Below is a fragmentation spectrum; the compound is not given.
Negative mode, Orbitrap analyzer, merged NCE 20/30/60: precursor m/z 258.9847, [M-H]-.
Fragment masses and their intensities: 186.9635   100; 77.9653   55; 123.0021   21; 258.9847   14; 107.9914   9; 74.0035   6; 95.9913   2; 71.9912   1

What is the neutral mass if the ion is [M-H]-? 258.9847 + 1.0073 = 259.9920 Da.
Tolerance 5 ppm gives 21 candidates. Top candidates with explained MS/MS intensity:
C6H10FO6PS 0.0 ppm, 62%
C9H7ClFN2O2P +0.8 ppm, 65%
C8H8N2O4S2 -2.2 ppm, 100%
m/z 77.9653 -> NO2S- (from C8H8N2O4S2); no match within C9H7ClFN2O2P.
best_formula=C8H8N2O4S2 ppm_error=-2.2 rdbe=6
Top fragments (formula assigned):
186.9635 C5H3N2O2S2-, loss of C3H4O2
107.9914 C5H2NS-, loss of C3H5NO4S
77.9653 NO2S-, loss of C8H7NO2S
Formula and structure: C8H8N2O4S2; C(=O)(O)CCNS(=O)(=O)c1ccsc1C#N
